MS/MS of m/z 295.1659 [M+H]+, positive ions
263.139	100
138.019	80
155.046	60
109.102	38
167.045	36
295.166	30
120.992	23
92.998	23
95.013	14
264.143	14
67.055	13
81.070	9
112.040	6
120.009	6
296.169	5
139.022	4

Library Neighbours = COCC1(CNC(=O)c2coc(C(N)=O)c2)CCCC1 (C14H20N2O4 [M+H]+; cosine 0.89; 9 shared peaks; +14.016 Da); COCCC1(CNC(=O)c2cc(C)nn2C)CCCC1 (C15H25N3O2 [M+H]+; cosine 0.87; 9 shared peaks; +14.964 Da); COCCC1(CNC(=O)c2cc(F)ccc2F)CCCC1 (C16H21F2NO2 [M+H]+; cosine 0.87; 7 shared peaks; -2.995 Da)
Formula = C15H22N2O4
Precursor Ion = C15H23N2O4+
Neutral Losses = CH4O (methanol) to 263.139
Smiles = COCC1(CNC(=O)c2cc(C(N)=O)co2)CCCCC1
Instrument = Bruker timsTOF Pro 2
Collision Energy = 20/40/60 eV combined
Ccs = 173.4
